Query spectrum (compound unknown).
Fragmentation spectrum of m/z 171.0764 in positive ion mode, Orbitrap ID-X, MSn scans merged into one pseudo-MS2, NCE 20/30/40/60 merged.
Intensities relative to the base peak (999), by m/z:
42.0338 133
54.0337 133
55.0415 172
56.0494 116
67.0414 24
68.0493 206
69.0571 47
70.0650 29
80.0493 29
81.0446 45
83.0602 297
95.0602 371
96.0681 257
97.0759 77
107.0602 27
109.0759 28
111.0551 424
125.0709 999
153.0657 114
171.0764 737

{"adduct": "[M+H]+", "formula": "C7H10N2O3", "smiles": "Cn1cc(CC(O)C(=O)O)cn1", "name": "2-hydroxy-3-(1-methyl-1H-pyrazol-4-yl)propanoic acid"}
